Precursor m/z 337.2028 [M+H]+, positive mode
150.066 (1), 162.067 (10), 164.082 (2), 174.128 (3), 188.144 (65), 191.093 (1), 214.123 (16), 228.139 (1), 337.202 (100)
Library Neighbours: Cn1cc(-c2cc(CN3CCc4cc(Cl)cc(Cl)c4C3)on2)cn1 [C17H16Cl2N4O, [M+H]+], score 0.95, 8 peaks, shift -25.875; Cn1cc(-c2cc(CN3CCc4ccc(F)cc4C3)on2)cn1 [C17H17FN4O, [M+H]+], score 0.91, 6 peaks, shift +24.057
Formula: C20H24N4O
Fragments: 188.144 C13H18N+; 174.128 C12H16N+; 162.067 C8H8N3O+
Smiles: CC(C)c1cccc2c1CCN(Cc1cc(-c3cnn(C)c3)no1)C2
Instrument: Bruker timsTOF Pro 2
Collision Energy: 20 eV
Ccs: 193.6
